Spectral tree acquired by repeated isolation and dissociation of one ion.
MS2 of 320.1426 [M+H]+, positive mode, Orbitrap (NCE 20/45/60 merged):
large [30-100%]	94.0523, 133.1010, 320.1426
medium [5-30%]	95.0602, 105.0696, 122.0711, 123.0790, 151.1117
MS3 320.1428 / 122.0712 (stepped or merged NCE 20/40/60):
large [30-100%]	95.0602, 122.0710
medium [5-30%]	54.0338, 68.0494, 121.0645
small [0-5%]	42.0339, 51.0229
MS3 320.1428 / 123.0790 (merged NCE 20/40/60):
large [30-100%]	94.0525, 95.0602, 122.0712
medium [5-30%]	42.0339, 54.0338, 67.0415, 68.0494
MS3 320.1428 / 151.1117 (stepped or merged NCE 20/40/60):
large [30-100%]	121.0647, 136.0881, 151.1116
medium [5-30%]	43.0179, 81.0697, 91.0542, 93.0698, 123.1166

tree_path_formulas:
C16H22N3O2S+, minus C10H14O2S gives C6H8N3+
C16H22N3O2S+, minus C10H13O2S gives C6H9N3+
1. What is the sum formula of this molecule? C16H21N3O2S
2. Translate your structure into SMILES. Cc1cc(C)c(C)c(S(=O)(=O)N2CCc3nc[nH]c3C2)c1C
3. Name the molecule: 5-(2,3,5,6-TETRAMETHYLBENZENESULFONYL)-1H,4H,5H,6H,7H-IMIDAZO[4,5-C]PYRIDINE
